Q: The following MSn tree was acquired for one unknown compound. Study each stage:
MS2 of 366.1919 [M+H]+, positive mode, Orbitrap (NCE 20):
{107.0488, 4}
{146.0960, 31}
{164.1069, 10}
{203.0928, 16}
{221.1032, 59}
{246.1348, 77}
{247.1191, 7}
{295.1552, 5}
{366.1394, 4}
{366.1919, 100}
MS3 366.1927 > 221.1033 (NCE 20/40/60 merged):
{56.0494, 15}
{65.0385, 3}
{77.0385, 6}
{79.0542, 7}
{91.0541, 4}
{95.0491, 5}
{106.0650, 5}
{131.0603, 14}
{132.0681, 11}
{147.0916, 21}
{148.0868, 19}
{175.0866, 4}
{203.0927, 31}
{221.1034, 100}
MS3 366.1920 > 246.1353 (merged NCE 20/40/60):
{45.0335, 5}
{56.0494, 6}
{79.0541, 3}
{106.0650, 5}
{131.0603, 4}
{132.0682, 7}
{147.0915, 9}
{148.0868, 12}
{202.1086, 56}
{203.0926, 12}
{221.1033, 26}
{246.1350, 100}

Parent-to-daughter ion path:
C20H24N5O2+ -(C8H8O)-> C12H16N5O+
{"formula": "C20H23N5O2", "smiles": "Cc1nn(C)c(C)c1-c1cc(C(=O)N2CCOC(c3ccccc3)C2)[nH]n1"}
